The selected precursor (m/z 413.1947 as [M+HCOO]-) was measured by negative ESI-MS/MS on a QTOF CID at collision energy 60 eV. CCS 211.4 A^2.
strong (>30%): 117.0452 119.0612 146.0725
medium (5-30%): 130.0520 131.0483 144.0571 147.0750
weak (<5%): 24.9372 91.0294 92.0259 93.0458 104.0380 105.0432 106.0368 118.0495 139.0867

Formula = C19H24N6O2
Groups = urea; pyridine; imidazole; pyrazole
Smiles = CC(C)n1cc(C2OCCC2NC(=O)NCc2ccc3cncn3c2)cn1
